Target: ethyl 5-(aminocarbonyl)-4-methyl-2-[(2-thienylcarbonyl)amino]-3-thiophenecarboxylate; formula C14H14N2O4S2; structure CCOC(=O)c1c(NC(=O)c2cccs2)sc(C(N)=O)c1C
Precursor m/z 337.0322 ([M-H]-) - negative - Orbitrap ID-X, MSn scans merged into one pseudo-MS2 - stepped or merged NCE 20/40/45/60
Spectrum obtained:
# S (30-100%)
82.9956 [C4H3S-], 337.0321 [C14H13N2O4S2-]
# M (5-30%)
41.9981 [CNO-], 70.9959, 138.0018 [C6H4NOS-], 181.0074 [C7H5N2O2S-], 247.9842 [C11H6NO2S2-], 265.0109 [C11H9N2O2S2-]
# W (0-5%)
56.9802, 110.0069 [C5H4NS-], 150.0556, 247.0004 [C11H7N2OS2-]
